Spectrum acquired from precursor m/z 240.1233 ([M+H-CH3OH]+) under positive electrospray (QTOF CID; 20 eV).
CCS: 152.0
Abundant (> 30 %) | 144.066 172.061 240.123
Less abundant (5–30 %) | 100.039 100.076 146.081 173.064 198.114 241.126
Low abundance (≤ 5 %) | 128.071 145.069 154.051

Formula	C13H21NO5
Precursor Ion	C12H18NO4+
Rdbe	4
Smiles	C(C(=O)N1CCC(OC)(C(=O)O)C1)C1(OC)CCC1
